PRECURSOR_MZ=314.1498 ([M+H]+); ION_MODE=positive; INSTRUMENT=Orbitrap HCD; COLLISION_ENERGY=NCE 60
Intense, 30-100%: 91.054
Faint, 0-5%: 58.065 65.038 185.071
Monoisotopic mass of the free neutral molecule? 313.1426
Neutral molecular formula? C17H19N3O3
Which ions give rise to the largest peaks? 91.054 C7H7+
Identify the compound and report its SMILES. O=C(O)C1CCCN(C(=O)c2cnn(Cc3ccccc3)c2)C1
